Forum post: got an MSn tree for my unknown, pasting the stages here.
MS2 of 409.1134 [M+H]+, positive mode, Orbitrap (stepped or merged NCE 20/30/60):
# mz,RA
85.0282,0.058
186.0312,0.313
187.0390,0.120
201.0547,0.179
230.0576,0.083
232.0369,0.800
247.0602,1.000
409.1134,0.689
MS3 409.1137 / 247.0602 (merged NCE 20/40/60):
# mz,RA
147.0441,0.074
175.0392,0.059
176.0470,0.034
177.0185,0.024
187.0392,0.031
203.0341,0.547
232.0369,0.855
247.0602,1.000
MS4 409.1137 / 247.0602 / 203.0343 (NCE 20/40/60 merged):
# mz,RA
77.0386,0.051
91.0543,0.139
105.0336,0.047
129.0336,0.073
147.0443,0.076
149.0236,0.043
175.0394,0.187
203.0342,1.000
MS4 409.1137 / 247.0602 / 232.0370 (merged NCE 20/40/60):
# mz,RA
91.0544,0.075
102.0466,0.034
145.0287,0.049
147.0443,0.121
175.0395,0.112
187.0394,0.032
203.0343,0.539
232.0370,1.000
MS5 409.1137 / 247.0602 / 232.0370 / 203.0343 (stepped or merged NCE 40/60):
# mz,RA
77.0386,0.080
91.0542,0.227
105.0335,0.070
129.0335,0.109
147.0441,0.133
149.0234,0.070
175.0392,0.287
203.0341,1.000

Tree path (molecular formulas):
C19H21O10+, minus C6H10O5 gives C13H11O5+, minus C2H4O gives C11H7O4+
C19H21O10+, minus C6H10O5 gives C13H11O5+, minus CH3 gives C12H8O5+, minus CHO gives C11H7O4+
Formula: C19H20O10
Np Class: Polyketides; Chromanes
Smiles: OC1C(OCc2cc(=O)c3c(OC)c4ccoc4cc3o2)OC(CO)C(O)C1O
Name: Khelloside
Main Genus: Ammi
